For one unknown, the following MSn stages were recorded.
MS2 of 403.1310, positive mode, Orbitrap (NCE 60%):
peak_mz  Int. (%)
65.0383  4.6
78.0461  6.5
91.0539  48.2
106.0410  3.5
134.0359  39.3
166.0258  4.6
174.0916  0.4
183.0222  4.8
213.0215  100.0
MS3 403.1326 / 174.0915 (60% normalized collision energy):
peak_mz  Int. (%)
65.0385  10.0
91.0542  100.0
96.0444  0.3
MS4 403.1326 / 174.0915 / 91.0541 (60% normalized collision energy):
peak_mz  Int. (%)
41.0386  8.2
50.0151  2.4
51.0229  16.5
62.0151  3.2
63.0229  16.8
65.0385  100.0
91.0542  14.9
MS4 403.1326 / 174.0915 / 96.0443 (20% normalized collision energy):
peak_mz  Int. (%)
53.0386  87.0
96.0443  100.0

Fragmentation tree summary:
C20H23N2O5S+, minus C9H11NO4S gives C11H12NO+, minus C4H5NO gives C7H7+
C20H23N2O5S+, minus C9H11NO4S gives C11H12NO+, minus C6H6 gives C5H6NO+
{"adduct": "[M+H]+", "formula": "C20H22N2O5S", "smiles": "COc1ccc(S(C)(=O)=O)cc1C(=O)NC1CCN(Cc2ccccc2)C1=O"}
